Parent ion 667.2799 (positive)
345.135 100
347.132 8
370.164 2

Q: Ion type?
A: [2M+Na]+
Q: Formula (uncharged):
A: C17H23ClN2O2
Q: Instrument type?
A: Bruker timsTOF Pro 2
Q: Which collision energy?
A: 20/40/60 eV combined
Q: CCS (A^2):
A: 250.0
